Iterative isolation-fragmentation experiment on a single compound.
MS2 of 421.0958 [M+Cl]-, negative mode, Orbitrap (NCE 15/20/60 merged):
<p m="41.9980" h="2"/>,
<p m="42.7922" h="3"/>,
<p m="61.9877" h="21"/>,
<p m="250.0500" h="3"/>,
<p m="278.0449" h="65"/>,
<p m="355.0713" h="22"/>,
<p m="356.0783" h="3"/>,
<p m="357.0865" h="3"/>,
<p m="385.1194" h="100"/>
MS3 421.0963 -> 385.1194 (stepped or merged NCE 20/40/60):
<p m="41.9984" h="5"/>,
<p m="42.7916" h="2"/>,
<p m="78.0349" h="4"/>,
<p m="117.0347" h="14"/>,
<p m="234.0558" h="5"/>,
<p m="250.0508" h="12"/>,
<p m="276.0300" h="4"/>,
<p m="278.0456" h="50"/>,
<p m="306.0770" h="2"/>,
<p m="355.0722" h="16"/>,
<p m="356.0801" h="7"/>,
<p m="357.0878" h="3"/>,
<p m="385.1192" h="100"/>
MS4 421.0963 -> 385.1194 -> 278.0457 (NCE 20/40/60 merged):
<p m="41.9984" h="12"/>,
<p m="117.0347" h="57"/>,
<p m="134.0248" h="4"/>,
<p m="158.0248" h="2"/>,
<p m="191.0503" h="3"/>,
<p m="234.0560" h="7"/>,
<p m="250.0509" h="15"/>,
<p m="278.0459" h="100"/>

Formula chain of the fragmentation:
C23H18ClN2O4- -(ClH)-> C23H17N2O4- -(C7H9N)-> C16H8NO4-
Question: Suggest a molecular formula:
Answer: C23H18N2O4
Question: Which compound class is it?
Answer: Phenylpropanoids and polyketides / Flavonoids
Question: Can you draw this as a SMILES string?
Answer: CCOc1ccccc1-c1cc(=O)c2ccc(NC(=O)c3ccncc3)cc2o1
